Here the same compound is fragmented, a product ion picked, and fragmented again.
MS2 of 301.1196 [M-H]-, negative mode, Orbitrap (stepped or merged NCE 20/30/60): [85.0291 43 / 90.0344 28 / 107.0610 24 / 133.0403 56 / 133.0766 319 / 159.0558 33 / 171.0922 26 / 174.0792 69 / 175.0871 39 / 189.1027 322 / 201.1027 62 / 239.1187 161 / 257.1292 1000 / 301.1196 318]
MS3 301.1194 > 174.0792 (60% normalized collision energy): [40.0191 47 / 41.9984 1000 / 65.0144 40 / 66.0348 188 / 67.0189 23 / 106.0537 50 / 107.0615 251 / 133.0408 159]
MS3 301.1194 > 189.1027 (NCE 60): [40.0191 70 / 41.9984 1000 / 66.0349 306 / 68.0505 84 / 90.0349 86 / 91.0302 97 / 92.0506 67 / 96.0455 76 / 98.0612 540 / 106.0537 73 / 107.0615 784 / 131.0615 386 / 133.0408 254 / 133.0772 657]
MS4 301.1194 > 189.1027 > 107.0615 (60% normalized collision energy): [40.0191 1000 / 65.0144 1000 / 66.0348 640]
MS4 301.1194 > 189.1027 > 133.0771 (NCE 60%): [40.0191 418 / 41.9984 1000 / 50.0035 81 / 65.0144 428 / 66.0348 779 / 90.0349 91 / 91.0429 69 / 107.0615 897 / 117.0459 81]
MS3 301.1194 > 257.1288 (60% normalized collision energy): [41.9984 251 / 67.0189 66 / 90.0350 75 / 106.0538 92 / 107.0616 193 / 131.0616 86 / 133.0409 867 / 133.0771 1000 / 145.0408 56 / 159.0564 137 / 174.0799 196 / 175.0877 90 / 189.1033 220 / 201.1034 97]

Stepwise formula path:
C16H17N2O4- -(C6H7O3)-> C10H10N2O-
C16H17N2O4- -(C5H4O3)-> C11H13N2O- -(C5H6O)-> C6H7N2-
C16H17N2O4- -(C5H4O3)-> C11H13N2O- -(C3H4O)-> C8H9N2-
C16H17N2O4- -(CO2)-> C15H17N2O2-
Question: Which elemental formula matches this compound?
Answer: C16H18N2O4
Question: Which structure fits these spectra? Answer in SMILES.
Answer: O=C1CCCCN1c1cccc(NC(=O)C2(C(=O)O)CC2)c1
